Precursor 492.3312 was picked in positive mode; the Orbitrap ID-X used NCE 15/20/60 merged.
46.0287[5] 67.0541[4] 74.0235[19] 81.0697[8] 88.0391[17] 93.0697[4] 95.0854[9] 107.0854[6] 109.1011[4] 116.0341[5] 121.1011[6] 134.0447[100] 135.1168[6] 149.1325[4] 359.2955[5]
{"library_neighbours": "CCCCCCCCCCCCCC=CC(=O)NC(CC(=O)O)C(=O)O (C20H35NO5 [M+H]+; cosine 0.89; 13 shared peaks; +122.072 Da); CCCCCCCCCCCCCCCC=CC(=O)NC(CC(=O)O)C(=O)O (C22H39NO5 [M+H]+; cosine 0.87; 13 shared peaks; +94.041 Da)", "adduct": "[M+H]+", "neutral_mass": "491.3247", "formula": "C28H45NO6", "precursor_ion": "C28H46NO6+", "fragments": "135.1168 C10H15+; 134.0447 C4H8NO4+; 121.1011 C9H13+; 107.0854 C8H11+; 95.0854 C7H11+; 88.0391 C3H6NO2+; 81.0697 C6H9+; 74.0235 C2H4NO2+", "rdbe": "7", "groups": "carboxylic acid; ester; primary amine; steroid-type tetracycle", "name": "alpha-2,3-sialyltransferase-IN-1", "smiles": "CC(CCC(=O)O)C1CCC2C3CCC4CC(OC(=O)C(N)CC(=O)O)CCC4(C)C3CCC12C"}
